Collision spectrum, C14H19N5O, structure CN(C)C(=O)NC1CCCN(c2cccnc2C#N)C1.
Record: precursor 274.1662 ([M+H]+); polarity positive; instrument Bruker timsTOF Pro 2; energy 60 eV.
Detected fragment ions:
ProductMz,intensity,label
72.0447,100,C3H6NO+
78.0341,16,C5H4N+
103.0295,43,C6H3N2+
105.0448,16,C6H5N2+
115.0550,11,
130.0406,21,C7H4N3+
131.0606,17,C8H7N2+
158.0718,12,C9H8N3+
168.0685,23,C11H8N2+
169.0757,24,C11H9N2+
170.0723,40,C10H8N3+
184.0871,11,C11H10N3+
